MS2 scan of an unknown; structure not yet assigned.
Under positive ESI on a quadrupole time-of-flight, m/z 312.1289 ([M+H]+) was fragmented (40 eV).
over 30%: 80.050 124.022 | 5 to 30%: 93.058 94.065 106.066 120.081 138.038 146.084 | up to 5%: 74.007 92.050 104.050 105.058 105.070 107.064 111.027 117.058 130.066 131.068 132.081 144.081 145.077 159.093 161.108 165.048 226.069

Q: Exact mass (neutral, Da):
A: 311.1205
Q: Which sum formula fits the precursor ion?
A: C16H18N5S+
Q: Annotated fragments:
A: 138.038 C7H8NS+; 124.022 C6H6NS+; 80.050 C5H6N+
Q: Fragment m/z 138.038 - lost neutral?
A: C9H10N4
Q: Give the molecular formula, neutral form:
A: C16H17N5S
Q: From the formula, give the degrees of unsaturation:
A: 11
Q: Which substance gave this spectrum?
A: 4-[({[1-(2,6-dimethylphenyl)-1H-1,2,3,4-tetrazol-5-yl]methyl}sulfanyl)methyl]pyridine
Q: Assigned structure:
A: Cc1cccc(C)c1-n1nnnc1CSCc1ccncc1
